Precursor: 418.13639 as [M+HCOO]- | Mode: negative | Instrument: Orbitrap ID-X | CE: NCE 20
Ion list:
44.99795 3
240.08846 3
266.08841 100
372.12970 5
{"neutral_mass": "373.1386", "fragments": "372.12970 C17H18N5O5-; 266.08841 C10H12N5O4-; 240.08846 C12H10N5O-", "neutral_losses": "CH2O2 (formic acid from the adduct) to 372.12970", "formula": "C17H19N5O5", "groups": "phenol; alcohol; aniline nitrogen; benzene ring; imidazole; pyrimidine", "smiles": "OCC1OC(n2cnc3c(NCc4ccc(O)cc4)ncnc32)C(O)C1O", "name": "N6-(4-Hydroxybenzyl)-adenosine"}
